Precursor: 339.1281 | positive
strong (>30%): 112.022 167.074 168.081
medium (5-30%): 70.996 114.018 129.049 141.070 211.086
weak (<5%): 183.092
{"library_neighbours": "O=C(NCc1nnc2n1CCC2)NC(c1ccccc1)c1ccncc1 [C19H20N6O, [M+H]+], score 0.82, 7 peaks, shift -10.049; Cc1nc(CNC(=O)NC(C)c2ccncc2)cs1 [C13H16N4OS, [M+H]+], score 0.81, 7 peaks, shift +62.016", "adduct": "[M+H]+", "formula": "C18H18N4OS", "fragments": "211.086 C13H11N2O+; 183.092 C12H11N2+; 168.081 C12H10N+; 167.074 C12H9N+; 129.049 C5H9N2S+; 112.022 C5H6NS+", "smiles": "Cc1nc(CNC(=O)NC(c2ccccc2)c2ccncc2)cs1", "instrument": "Bruker timsTOF Pro 2", "collision_energy": "40 eV", "ccs": "184.1"}
